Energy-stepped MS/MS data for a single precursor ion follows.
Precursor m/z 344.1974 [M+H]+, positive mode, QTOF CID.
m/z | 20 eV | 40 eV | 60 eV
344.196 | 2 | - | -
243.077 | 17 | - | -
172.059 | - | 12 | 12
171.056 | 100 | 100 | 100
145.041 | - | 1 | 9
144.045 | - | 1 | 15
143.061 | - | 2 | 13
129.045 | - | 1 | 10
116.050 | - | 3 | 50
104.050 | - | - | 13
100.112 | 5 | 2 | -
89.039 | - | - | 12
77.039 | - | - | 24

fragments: 243.077 C13H11N2O3+, 171.056 C10H7N2O+, 143.061 C9H7N2+, 77.039 C6H5+
formula: C19H25N3O3
smiles: CC(OC(=O)c1cnn(-c2ccccc2)c1)C(=O)N(C(C)C)C(C)C
